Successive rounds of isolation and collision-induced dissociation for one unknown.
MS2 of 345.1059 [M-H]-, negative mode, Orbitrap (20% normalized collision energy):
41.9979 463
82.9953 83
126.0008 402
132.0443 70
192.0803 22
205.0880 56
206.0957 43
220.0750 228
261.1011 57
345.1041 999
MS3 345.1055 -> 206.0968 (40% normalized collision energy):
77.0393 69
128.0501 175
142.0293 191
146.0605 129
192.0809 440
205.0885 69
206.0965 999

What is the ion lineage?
C21H17N2OS- -(C6H5NOS)-> C15H12N-
Molecular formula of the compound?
C21H18N2OS
Give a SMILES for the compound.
c1ccsc1C(=O)NCC(c1ccccc1)c1c[nH]c2ccccc12
